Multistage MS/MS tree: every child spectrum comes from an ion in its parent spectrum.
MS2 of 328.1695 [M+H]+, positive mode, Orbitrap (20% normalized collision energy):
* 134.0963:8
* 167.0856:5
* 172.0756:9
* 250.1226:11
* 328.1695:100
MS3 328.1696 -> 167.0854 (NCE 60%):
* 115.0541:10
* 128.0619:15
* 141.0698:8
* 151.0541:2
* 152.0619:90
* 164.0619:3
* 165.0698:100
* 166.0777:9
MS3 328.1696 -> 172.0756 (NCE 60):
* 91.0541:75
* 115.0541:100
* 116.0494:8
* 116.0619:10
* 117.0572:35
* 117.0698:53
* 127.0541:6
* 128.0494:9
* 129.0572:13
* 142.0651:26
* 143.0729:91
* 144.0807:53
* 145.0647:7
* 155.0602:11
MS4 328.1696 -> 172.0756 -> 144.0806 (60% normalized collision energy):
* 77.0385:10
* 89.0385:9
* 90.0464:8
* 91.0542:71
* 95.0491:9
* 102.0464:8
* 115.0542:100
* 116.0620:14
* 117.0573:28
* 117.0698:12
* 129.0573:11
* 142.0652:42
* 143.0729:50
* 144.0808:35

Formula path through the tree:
C23H22NO+ -(C10H11NO)-> C13H11+
C23H22NO+ -(C12H12)-> C11H10NO+ -(CO)-> C10H10N+
Proposed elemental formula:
C23H21NO
2D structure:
O=C(C(c1ccccc1)c1ccccc1)N1CCCc2ccccc21
